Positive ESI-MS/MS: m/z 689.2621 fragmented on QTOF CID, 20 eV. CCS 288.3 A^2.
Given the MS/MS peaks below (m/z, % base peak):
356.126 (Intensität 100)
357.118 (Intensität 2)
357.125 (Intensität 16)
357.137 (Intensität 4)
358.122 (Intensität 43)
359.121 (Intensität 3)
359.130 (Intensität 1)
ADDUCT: [2M+Na]+
FORMULA: C16H20ClN5O
